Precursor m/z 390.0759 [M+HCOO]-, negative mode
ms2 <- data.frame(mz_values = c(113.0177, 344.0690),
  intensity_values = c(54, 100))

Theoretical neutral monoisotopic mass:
345.0759
Based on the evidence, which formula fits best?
C14H14F3N3O2S
Which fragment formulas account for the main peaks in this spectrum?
344.0690 C14H13F3N3O2S-, 113.0177 C4H5N2S-
Structure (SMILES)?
C(F)(F)(F)Oc1ccc(C(C)NC(=O)NCc2cscn2)cc1
MS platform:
Bruker timsTOF Pro 2
CE:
20 eV
Collision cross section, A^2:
188.0
